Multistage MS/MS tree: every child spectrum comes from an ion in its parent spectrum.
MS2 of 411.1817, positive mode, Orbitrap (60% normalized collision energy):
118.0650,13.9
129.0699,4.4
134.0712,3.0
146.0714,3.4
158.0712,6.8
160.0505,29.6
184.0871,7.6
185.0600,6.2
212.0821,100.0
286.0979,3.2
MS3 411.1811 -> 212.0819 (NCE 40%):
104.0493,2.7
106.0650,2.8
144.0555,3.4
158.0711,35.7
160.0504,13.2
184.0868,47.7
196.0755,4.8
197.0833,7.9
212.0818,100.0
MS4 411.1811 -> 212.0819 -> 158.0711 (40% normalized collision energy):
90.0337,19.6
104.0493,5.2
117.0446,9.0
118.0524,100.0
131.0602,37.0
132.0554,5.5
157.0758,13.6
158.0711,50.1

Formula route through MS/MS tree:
C25H23N4O2+ -(C13H13NO)-> C12H10N3O+ -(C3H2O)-> C9H8N3+
Which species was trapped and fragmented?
[M+H]+
Elemental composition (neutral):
C25H22N4O2
Putative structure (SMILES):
COc1ccccc1C1C(C(=O)Nc2ccccc2)=C(C)Nc2nc3ccccc3n21
Annotated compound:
4-(2-methoxyphenyl)-2-methyl-N-phenyl-1,4-dihydropyrimido[1,2-a]benzimidazole-3-carboxamide
